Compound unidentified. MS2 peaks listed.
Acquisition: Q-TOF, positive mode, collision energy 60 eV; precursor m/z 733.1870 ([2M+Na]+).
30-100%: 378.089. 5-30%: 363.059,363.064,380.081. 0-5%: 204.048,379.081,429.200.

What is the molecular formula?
C18H17N3O3S
Q: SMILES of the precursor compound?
CNC(=O)c1ccc(=O)n(Cc2csc(-c3ccccc3OC)n2)c1
